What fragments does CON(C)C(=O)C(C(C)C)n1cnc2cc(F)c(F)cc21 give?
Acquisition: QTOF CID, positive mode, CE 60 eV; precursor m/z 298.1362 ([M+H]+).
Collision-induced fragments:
(101.020, 23)  (108.024, 7)  (128.031, 51)  (135.036, 9) [C7H4FN2+]  (154.034, 15) [C7H4F2N2+]  (155.042, 100) [C7H5F2N2+]  (167.042, 52) [C8H5F2N2+]  (195.074, 58) [C10H9F2N2+]
